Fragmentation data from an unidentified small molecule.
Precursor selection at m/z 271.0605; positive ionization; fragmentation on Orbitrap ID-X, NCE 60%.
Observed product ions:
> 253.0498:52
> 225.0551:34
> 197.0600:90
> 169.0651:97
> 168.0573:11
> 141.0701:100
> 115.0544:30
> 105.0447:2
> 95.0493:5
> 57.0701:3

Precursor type [M+H]+; M(neutral) = 271.0605 - 1.0073 = 270.0532 Da.
The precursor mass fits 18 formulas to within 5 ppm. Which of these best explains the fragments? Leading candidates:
C7H12ClFN4O4 +0.4 ppm, 97%
C15H10O5 +1.5 ppm, 99%
C13H12F2O2S +2.3 ppm, 78%
Result: C15H10O5 (+1.5 ppm, RDBE 11). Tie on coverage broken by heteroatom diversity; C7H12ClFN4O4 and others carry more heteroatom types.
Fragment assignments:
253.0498 C15H9O4+, loss of water (H2O)
225.0551 C14H9O3+, loss of CH2O2
197.0600 C13H9O2+, loss of C2H2O3
Identified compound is Alternaphenol B; C15H10O5; c1c(C)cc(O)c2c(=O)c3c(O)cccc3c(=O)oc12
